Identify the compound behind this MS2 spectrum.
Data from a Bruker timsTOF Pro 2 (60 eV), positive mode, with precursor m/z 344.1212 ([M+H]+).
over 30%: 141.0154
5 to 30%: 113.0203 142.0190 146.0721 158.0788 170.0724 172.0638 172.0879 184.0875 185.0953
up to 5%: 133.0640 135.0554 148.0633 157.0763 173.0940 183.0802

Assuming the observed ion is [M+H]+, M is 344.1212 - 1.0073 = 343.1139 Da.
How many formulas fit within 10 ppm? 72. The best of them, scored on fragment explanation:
C11H15F2N9S 0.0 ppm, 100%
C15H16F3N3O3 -1.3 ppm, 100%
C18H15F2N3O2 +2.0 ppm, 100%
C8H13F4N9O2 +3.2 ppm, 100%
C10H14FN9O4 -3.9 ppm, 100%
Spectrum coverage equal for C18H15F2N3O2 and C11H15F2N9S. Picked C18H15F2N3O2, +2.0 ppm, RDBE 12.
Major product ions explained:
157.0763 C10H9N2+, loss of C8H7F2NO2
148.0633 C8H8N2O+, loss of C10H8F2NO
141.0154 C7H3F2O+, loss of C11H13N3O
113.0203 C6H3F2+, loss of C12H13N3O2
Substructure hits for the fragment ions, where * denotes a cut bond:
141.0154 *C(=O)c1c(F)cccc1F
113.0203 *c1c(F)cccc1F
This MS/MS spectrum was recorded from c1(C(=O)Nc2ccc3[nH]c(C4CCCO4)nc3c2)c(F)cccc1F, which has the formula C18H15F2N3O2.
